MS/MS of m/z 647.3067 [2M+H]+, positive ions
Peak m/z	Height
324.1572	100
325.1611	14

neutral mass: 323.1495
formula: C16H17N7O
precursor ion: C32H35N14O2+
fragments: 324.1572 C16H18N7O+
rdbe: 12
instrument: Bruker timsTOF Pro 2
collision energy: 20 eV
ccs: 235.9
